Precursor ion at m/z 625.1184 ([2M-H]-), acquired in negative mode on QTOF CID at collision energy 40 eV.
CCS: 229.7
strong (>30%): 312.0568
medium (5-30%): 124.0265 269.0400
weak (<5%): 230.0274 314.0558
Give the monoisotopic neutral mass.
313.0633
Write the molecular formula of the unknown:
C14H11N5O2S
Which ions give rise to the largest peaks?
124.0265 C3H2N5O-
Putative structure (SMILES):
c12ccccc1OCc1cc(C(=O)NCc3nnn[nH]3)sc1-2
